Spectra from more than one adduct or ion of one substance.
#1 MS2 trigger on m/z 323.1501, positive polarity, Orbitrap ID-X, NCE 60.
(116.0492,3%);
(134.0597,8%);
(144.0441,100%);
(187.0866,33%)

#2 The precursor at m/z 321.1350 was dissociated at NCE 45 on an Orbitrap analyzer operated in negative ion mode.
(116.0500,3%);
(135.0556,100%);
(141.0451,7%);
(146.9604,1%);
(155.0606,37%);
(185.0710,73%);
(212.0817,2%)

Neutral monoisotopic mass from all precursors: 322.1428 from 323.1501 as [M+H]+; 322.1423 from 321.1350 as [M-H]-.
1. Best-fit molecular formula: C18H18N4O2
2. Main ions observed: from the [M-H]- precursor, 185.0710 C11H9N2O-; 155.0606 C10H7N2-; 141.0451 C9H5N2-; 135.0556 C7H7N2O-; 116.0500 C8H6N-
3. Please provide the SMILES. c1nc(C2CC2)cc(=O)n1CCNC(=O)c1ccc2cc[nH]c2c1
